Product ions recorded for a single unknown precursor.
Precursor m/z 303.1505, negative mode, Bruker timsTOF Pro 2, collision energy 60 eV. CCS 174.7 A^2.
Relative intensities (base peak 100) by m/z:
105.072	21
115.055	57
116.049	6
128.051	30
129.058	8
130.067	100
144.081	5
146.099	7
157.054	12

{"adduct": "[M-H]-", "formula": "C20H20N2O", "smiles": "CN(C(=O)Cc1c[nH]c2ccccc12)C1Cc2ccccc2C1", "name": "N-(2,3-dihydro-1H-inden-2-yl)-2-(1H-indol-3-yl)-N-methylacetamide"}
